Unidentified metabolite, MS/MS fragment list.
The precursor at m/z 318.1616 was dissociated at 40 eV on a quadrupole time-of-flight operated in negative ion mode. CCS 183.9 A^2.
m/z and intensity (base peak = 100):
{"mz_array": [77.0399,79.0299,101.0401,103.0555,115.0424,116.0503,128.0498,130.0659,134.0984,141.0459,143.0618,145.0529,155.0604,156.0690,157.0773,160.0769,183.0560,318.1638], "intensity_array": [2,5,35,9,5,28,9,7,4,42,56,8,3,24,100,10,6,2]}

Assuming [M-H]-, subtracting the adduct gives 318.1616 + 1.0073 = 319.1689 Da for the neutral.
Accurate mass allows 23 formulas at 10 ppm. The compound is C20H21N3O (+1.3 ppm, 12 rings plus double bonds).
Explained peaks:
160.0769 C10H10NO-, loss of C10H10N2
157.0773 C10H9N2-, loss of C10H11NO
156.0690 C10H8N2-, loss of C10H12NO
143.0618 C9H7N2-, loss of C11H13NO
141.0459 C9H5N2-, loss of C11H15NO
116.0503 C8H6N-, loss of C12H14N2O
101.0401 C8H5-, loss of C12H15N3O
The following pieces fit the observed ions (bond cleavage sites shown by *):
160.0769 *C(=O)Nc1c(C)cccc1CC
157.0773 *Cn1cc(-c2ccccc2)cn1
156.0690 *Cn1cc(-c2ccccc2)cn1
143.0618 *n1cc(-c2ccccc2)cn1
Output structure CCc1cccc(C)c1NC(=O)Cn1cc(-c2ccccc2)cn1, formula C20H21N3O.
